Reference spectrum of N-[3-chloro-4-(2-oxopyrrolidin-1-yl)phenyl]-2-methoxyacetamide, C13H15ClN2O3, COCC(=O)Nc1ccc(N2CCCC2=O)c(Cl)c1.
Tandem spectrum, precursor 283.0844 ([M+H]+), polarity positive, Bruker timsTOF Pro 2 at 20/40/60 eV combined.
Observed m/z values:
strong (>30%): 161.071 [C9H9N2O+] 225.079 [C11H14ClN2O+] 283.085 [C13H16ClN2O3+]
medium (5-30%): 133.076 [C8H9N2+] 140.026 [C7H7ClN+] 159.058 175.087 [C10H11N2O+] 187.087 [C11H11N2O+] 189.102 [C11H13N2O+] 216.089 [C12H12N2O2+] 223.063 [C11H12ClN2O+]
